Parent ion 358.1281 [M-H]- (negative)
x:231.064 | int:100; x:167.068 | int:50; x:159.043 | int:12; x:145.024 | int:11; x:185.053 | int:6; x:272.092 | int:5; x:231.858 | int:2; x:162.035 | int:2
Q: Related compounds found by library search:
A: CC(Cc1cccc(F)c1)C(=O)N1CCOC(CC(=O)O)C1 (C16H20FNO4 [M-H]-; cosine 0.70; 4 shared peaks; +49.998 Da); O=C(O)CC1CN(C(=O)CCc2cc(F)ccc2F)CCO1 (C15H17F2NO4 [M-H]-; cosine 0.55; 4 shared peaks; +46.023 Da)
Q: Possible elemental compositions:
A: C17H20F3NO4 (+2.6 ppm), C13H25ClF2N3O2P (+3.6 ppm), C14H24F3NO4S (-6.8 ppm), C12H27ClFN5S2 (-7.4 ppm), C12H18F5N5O2 (-7.5 ppm); 71 CHNOPSFCl formulas within 10 ppm
Q: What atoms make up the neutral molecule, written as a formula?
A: C17H20F3NO4
Q: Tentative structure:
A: CC(Cc1cccc(C(F)(F)F)c1)C(=O)N1CCOC(CC(=O)O)C1
Q: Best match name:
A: 2-(4-{2-methyl-3-[3-(trifluoromethyl)phenyl]propanoyl}morpholin-2-yl)acetic acid
Q: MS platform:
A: Bruker timsTOF Pro 2
Q: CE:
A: 40 eV
Q: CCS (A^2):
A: 187.7
